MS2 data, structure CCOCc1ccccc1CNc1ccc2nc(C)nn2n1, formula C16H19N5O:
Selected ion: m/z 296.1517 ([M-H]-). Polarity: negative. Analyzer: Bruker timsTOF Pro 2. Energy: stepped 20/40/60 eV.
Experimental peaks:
mz 296.153 abund 0.58 C16H18N5O-; mz 250.109 abund 0.05 C14H12N5-; mz 223.098 abund 0.02 C13H11N4-; mz 148.063 abund 1.00 C6H6N5-; mz 133.052 abund 0.57 C6H5N4-; mz 132.044 abund 0.05 C8H6NO-; mz 121.052 abund 0.05 C5H5N4-; mz 106.041 abund 0.05
CCS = 176.2
